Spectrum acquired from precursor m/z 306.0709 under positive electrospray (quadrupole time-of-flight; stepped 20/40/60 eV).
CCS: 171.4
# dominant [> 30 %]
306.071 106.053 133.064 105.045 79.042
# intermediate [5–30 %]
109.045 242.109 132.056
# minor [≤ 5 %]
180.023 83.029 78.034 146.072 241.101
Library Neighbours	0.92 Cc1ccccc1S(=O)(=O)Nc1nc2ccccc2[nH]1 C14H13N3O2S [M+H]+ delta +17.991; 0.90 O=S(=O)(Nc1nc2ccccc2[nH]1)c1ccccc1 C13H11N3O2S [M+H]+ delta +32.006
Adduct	[M+H]+
Formula	C14H12FN3O2S
Fragments	132.056 C7H6N3+; 109.045 C7H6F+
Rdbe	10
Smiles	O=S(=O)(Cc1ccccc1F)Nc1ccc2[nH]ncc2c1
